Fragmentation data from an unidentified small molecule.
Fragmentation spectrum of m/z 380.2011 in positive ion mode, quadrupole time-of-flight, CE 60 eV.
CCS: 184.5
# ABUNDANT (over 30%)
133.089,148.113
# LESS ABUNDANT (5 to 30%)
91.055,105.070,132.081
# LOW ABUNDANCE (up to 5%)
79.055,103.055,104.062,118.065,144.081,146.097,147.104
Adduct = [M+H]+
Formula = C19H29N3O3S
Groups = amide, tertiary amine, sulfonamide, benzene ring, piperidine
Smiles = CN(C)C(Cc1ccccc1)C(=O)NC1CCN(S(=O)(=O)C2CC2)CC1
